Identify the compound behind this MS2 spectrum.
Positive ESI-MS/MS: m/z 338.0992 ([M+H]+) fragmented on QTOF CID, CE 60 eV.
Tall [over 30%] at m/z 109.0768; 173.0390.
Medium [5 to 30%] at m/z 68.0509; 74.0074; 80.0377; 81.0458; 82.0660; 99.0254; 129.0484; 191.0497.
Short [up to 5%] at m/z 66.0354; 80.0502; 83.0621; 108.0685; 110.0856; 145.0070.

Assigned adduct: [M+H]+. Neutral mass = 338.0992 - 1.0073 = 337.0919 Da.
Taking C12H17F2N3O4S from the 85 candidates at 10 ppm (+3.4 ppm error, RDBE 5).
Interpretation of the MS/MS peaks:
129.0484 C5H9N2S+, loss of C7H9F2NO4
108.0685 C6H8N2+, loss of C6H10F2NO4S
83.0621 C4H7N2+, loss of C8H11F2NO4S
74.0074 C2H4NS+, loss of C10H14F2N2O4
68.0509 C4H6N+, loss of C8H12F2N2O4S
The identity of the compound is CCn1cc(S(=O)(=O)N2CCC(F)(F)C(C(=O)O)C2)nc1C, formula C12H17F2N3O4S.
